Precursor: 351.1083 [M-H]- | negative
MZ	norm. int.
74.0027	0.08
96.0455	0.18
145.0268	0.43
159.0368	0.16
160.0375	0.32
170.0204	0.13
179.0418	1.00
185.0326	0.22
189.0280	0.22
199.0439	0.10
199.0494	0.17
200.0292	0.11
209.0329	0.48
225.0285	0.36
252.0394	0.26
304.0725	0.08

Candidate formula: C16H15F3N4O2. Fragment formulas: 304.0725 C15H9F3N3O-, 252.0394 C11H5F3N3O-, 209.0329 C10H4F3N2-, 145.0268 C7H4F3-, 96.0455 C5H6NO-. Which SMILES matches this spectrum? O=C1CCCC(C(=O)Nc2cnn(-c3ccc(C(F)(F)F)cc3)c2)N1. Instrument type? Bruker timsTOF Pro 2. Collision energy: 60 eV. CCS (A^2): 205.6.
